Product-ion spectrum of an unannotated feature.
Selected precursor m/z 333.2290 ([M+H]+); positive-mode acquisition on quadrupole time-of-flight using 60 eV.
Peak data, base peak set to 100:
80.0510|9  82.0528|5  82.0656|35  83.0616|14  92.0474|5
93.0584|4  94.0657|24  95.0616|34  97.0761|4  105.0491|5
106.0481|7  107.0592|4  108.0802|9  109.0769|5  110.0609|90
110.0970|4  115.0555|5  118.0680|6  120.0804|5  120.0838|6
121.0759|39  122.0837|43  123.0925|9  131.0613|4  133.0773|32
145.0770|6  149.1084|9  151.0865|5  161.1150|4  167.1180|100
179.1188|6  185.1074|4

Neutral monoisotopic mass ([M+H]+): 333.2290 - 1.0073 = 332.2217 Da
There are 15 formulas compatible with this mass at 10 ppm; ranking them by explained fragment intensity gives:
C18H28N4O2 +1.5 ppm, 96%
C11H25FN10O +6.1 ppm, 95%
C11H28N10S -0.6 ppm, 88%
C15H29FN4O3 -1.9 ppm, 86%
C16H33N2O3P -3.5 ppm, 80%
Tied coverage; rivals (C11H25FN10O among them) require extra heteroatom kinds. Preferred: C18H28N4O2, +1.5 ppm, RDBE 7.
Peak-by-peak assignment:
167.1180 C9H15N2O+, loss of C9H14N2O
133.0773 C8H9N2+, loss of C10H20N2O2
122.0837 C7H10N2+, loss of C11H19N2O2
121.0759 C7H9N2+, loss of C11H20N2O2
110.0609 C6H8NO+, loss of C12H21N3O
95.0616 C5H7N2+, loss of C13H22N2O2
82.0656 C5H8N+, loss of C13H21N3O2
Fragmentation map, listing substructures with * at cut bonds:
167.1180 *CNCc1c(CC)noc1CC
95.0616 *C(*)c1ccnn1C
Identified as CCc1noc(CC)c1CNCC1CCCOC1c1ccnn1C (molecular formula C18H28N4O2).
FYI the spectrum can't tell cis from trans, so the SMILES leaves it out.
